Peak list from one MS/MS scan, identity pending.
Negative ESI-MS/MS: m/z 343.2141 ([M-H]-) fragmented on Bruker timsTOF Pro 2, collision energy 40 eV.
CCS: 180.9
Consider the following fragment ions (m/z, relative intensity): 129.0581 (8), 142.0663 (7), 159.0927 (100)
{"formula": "C19H28N4O2", "smiles": "CC(C)(CNC(=O)NCCc1c[nH]c2ccccc12)N1CCOCC1"}
